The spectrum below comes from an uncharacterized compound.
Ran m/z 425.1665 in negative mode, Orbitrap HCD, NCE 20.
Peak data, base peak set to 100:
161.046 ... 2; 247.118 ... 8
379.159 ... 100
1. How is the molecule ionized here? [M+HCOO]-
2. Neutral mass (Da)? 380.1682
3. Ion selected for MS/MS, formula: C17H29O12-
4. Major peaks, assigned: 247.118 C11H19O6-
5. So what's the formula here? C16H28O10
6. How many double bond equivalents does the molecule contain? 3
7. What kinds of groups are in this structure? alcohol; glycoside
8. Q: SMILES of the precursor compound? C=CC(C)(C)OC1OC(COC2OCC(O)(CO)C2O)C(O)C(O)C1O
9. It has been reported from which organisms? Glehnia littoralis
